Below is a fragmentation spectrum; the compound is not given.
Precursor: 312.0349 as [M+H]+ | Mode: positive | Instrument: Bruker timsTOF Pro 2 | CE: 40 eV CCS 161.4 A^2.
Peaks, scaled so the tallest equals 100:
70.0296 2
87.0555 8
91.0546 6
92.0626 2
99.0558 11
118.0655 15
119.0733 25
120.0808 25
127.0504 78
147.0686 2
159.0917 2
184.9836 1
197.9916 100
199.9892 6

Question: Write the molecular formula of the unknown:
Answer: C12H14BrN3O2
Question: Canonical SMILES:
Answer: Cc1ccc(Br)c(NCC(=O)N2CCNC2=O)c1
